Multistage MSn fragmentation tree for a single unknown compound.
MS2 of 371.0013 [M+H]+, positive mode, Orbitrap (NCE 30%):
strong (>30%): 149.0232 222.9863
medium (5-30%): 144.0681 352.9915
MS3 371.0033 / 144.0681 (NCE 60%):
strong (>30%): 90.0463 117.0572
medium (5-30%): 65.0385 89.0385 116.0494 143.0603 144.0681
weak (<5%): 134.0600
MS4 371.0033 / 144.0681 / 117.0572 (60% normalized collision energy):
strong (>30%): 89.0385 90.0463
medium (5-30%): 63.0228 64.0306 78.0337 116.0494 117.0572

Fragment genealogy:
C17H12BrN2O3+, minus C8H4BrO3 gives C9H8N2+, minus CHN gives C8H7N+
FORMULA	C17H11BrN2O3
SMILES	C(=O)(Nc1ccc(Br)c2cccnc12)c1ccccc1C(=O)O
